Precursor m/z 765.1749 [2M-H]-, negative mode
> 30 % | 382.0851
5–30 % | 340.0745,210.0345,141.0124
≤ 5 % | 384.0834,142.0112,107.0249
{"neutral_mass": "383.0915", "formula": "C17H16F3N3O2S", "name": "2-acetamido-N-[(1r,3r)-3-[4-(trifluoromethyl)phenyl]cyclobutyl]-1,3-thiazole-4-carboxamide", "smiles": "CC(=O)Nc1nc(C(=O)NC2CC(c3ccc(C(F)(F)F)cc3)C2)cs1", "instrument": "Bruker timsTOF Pro 2", "collision_energy": "60 eV", "ccs": "273.4"}
